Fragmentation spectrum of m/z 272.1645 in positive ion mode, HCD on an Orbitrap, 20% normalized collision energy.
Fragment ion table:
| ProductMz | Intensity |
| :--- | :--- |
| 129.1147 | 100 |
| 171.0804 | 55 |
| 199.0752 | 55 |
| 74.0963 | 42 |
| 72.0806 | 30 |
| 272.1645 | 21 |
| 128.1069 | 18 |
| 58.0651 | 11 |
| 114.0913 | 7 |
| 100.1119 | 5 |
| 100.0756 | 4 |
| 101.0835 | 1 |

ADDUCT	[M+H]+
NEUTRAL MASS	271.1572
PRECURSOR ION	C17H22NO2+
FRAGMENTS	199.0752 C13H11O2+, 171.0804 C12H11O+, 129.1147 C7H15NO+, 128.1069 C7H14NO+, 114.0913 C6H12NO+, 74.0963 C4H12N+, 72.0806 C4H10N+, 58.0651 C3H8N+
NEUTRAL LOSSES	C4H11N (diethylamine) to 199.0752
FORMULA	C17H21NO2
RDBE	8
CLASS	Benzenoids / Naphthalenes
GROUPS	amide, benzene ring
SMILES	CCN(CC)C(=O)C(C)Oc1cccc2ccccc12
NAME	Napropamide
